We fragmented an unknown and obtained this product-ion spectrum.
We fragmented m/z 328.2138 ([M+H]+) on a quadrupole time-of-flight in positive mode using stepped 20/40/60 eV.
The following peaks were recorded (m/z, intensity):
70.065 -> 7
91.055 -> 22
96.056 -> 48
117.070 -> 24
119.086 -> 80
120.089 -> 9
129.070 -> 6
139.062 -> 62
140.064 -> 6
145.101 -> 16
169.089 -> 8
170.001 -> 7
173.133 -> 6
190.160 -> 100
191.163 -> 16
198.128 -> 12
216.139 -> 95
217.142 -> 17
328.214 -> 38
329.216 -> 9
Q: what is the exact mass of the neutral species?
327.2059
Formula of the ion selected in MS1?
C18H26N5O+
What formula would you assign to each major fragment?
216.139 C14H18NO+; 190.160 C13H20N+; 139.062 C5H7N4O+; 119.086 C9H11+; 96.056 C4H6N3+
Write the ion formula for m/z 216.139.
C14H18NO+
Loss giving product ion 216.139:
C4H8N4
Which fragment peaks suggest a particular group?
91.055 = benzyl/tropylium
Which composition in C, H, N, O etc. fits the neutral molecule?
C18H25N5O
Calc. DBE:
9
Groups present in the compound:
urea; benzene ring; piperidine
Compound:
3-(4-ethylphenyl)-N-[(1-methyl-1H-1,2,4-triazol-3-yl)methyl]piperidine-1-carboxamide
Elucidated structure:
CCc1ccc(C2CCCN(C(=O)NCc3ncn(C)n3)C2)cc1
